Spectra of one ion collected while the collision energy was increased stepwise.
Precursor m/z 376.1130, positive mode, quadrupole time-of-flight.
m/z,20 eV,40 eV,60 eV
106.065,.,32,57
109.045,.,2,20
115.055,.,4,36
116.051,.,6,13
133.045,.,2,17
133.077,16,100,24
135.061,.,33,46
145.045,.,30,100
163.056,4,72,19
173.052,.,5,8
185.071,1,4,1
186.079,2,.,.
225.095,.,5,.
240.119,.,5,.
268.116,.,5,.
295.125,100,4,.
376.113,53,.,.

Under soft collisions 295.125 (C18H16FN2O+) leads; under hard collisions 145.045 (C10H6F+) leads.
Question: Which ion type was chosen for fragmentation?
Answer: [M+H]+
Question: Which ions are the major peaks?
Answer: 295.125 C18H16FN2O+; 163.056 C10H8FO+; 145.045 C10H6F+; 135.061 C9H8F+; 133.045 C9H6F+; 109.045 C7H6F+; 106.065 C7H8N+
Question: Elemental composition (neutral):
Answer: C18H18FN3O3S
Question: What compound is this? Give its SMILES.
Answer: c12ccc(NC(=O)C3CC3c3ccccc3F)cc1N(S(N)(=O)=O)CC2
